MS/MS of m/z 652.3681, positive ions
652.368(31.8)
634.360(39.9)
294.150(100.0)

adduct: [M+H]+
neutral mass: 651.3619
formula: C34H53NO11
precursor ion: C34H54NO11+
fragments: 634.360 C34H52NO10+; 294.150 C19H20NO2+
rdbe: 9
smiles: C=CCN1CCC23c4c5ccc(O)c4OC2C(OCCOCCOCCOCCOCCOCCOCCOC)CCC3(O)C1C5
name: Naloxegol
instrument: Orbitrap ID-X
collision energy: NCE 20
